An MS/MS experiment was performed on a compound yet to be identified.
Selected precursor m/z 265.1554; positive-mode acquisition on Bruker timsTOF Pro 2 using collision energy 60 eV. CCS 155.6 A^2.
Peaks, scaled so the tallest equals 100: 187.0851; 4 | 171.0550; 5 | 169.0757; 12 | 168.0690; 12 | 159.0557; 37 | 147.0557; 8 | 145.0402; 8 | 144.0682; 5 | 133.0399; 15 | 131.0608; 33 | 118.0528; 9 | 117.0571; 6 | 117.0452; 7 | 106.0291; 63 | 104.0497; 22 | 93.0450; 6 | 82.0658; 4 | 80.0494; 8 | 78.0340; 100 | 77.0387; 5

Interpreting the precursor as [M+H]+ gives M = 265.1554 - 1.0073, i.e. 264.1481 Da.
How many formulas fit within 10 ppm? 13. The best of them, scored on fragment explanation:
C14H20N2O3 +2.8 ppm, 77%
C12H17FN6 -6.6 ppm, 63%
C7H17FN8O2 +8.6 ppm, 32%
With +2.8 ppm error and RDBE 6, C14H20N2O3 fits the fragments better than the alternatives.
Diagnostic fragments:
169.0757 C11H9N2+, loss of C3H12O3
159.0557 C9H7N2O+, loss of C5H14O2
133.0399 C7H5N2O+, loss of C7H16O2
131.0608 C8H7N2+, loss of C6H14O3
106.0291 C6H4NO+, loss of C8H17NO2
104.0497 C7H6N+, loss of C7H15NO3
78.0340 C5H4N+, loss of C9H17NO3
Assign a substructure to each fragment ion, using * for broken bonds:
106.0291 *C(=O)c1cccnc1*
78.0340 *c1cccnc1*
Structure: CCOC1CCCN(c2ncccc2C(=O)OC)C1 (C14H20N2O3).
